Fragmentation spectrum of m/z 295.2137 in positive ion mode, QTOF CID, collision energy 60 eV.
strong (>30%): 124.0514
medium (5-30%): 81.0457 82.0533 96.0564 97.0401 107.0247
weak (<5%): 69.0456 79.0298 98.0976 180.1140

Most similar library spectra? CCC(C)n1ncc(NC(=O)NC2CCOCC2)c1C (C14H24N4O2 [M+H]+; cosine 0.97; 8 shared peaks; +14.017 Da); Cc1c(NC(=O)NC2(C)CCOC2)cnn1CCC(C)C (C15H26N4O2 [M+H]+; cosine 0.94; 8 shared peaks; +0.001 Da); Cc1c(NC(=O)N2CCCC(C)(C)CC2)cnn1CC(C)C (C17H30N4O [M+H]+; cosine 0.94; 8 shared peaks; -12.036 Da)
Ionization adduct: [M+H]+
Neutral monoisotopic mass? 294.2056
Proposed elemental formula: C15H26N4O2
Precursor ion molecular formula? C15H27N4O2+
Identify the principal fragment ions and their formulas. 124.0514 C5H6N3O+; 107.0247 C5H3N2O+; 97.0401 C4H5N2O+; 96.0564 C4H6N3+; 82.0533 C4H6N2+; 81.0457 C4H5N2+
Name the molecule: N-(1-butyl-5-methyl-1H-pyrazol-4-yl)-2-methyl-1,4-oxazepane-4-carboxamide
Top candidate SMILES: CCCCn1ncc(NC(=O)N2CCCOC(C)C2)c1C
